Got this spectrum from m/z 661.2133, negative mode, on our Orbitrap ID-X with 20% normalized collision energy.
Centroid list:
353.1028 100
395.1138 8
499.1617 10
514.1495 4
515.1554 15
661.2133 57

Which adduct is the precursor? [M-H]-. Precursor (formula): C32H37O15-. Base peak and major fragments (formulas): 515.1554 C26H27O11-, 499.1617 C26H27O10-, 353.1028 C20H17O6-. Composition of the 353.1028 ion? C20H17O6-. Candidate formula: C32H38O15. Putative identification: Epimedoside A. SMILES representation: CC(C)=CCc1c(OC2OC(CO)C(O)C(O)C2O)cc(O)c2c(=O)c(OC3OC(C)C(O)C(O)C3O)c(-c3ccc(O)cc3)oc12.
